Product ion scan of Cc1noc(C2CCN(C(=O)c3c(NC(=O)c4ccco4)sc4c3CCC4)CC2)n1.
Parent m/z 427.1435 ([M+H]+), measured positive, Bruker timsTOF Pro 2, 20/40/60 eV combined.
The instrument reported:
84.0822 [0.024] = C5H10N+,
95.0139 [0.296] = C5H3O2+,
112.0767 [0.035] = C6H10NO+,
168.1141 [0.589] = C8H14N3O+,
192.0123 [0.087] = C9H6NO2S+,
260.0388 [1.000] = C13H10NO3S+
Ion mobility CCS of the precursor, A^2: 205.2
